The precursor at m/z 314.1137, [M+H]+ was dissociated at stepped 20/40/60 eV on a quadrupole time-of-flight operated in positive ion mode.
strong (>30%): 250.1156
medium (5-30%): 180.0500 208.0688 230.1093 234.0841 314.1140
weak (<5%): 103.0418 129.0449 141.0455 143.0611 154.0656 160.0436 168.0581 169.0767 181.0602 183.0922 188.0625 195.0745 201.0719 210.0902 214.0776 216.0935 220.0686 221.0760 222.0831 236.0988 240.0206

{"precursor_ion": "C14H18F2N3OS+", "formula": "C14H17F2N3OS", "groups": "benzene ring, pyrimidine", "smiles": "CC(CS(C)=O)N(C)c1nc(C(F)F)nc2ccccc12"}
